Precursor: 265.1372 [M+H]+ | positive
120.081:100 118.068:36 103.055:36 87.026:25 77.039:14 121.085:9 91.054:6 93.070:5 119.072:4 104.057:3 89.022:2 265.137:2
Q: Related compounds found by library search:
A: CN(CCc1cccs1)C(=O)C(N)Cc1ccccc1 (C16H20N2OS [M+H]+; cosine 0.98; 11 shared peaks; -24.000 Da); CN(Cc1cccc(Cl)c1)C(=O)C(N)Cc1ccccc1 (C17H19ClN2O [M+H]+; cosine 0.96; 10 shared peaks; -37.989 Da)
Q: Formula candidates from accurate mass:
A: C14H20N2OS (+1.1 ppm), C11H21FN2O2S (-3.2 ppm), C16H21ClO (+6.9 ppm), C7H17FN8S (+6.9 ppm), C15H21O2P (+7.6 ppm); 16 CHNOPSFCl formulas within 10 ppm
Q: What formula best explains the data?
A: C14H20N2OS
Q: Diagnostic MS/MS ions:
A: 120.081 = phenylalanine immonium; 91.054 = benzyl/tropylium; 77.039 = phenyl
Q: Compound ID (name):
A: (2S)-2-amino-N-methyl-3-phenyl-N-(thiolan-3-yl)propanamide
Q: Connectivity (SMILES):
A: CN(C(=O)C(N)Cc1ccccc1)C1CCSC1
Q: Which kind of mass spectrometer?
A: Bruker timsTOF Pro 2
Q: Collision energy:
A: stepped 20/40/60 eV
Q: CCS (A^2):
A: 165.8
